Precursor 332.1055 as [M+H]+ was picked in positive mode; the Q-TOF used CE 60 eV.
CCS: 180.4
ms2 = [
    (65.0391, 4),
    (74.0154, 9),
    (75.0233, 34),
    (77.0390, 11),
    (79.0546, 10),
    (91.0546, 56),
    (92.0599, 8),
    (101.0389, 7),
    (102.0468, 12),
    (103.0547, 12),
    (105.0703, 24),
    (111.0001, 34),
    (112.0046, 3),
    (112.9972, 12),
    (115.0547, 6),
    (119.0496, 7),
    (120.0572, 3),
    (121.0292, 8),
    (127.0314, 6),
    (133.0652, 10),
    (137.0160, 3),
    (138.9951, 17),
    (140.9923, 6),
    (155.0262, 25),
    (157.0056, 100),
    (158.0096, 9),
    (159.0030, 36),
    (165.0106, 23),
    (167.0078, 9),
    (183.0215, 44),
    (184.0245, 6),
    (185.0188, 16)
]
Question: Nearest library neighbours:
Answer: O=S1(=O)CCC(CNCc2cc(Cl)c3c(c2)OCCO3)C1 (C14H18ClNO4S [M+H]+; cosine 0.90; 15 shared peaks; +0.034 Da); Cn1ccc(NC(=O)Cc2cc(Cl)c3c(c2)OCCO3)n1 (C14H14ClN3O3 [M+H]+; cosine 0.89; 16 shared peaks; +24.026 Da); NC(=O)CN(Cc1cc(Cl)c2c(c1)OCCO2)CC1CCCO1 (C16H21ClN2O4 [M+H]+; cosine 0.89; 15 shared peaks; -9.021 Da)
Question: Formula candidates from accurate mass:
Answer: C18H18ClNO3 (+2.1 ppm), C10H16F3N3O6 (-2.7 ppm), C17H15F2N3S (+8.3 ppm); 66 CHNOPSFCl formulas within 10 ppm
Question: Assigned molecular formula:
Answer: C18H18ClNO3
Question: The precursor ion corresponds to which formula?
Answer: C18H19ClNO3+
Question: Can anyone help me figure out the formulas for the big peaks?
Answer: 183.0215 C9H8ClO2+; 165.0106 C9H6ClO+; 157.0056 C7H6ClO2+; 155.0262 C8H8ClO+; 111.0001 C6H4Cl+; 105.0703 C8H9+; 91.0546 C7H7+; 75.0233 C6H3+
Question: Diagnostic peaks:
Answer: 91.0546 = benzyl/tropylium; 77.0390 = phenyl
Question: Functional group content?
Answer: alcohol; secondary amine; benzene ring; aryl chloride
Question: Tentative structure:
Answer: OC1Cc2ccccc2C1NCc1cc(Cl)c2c(c1)OCCO2
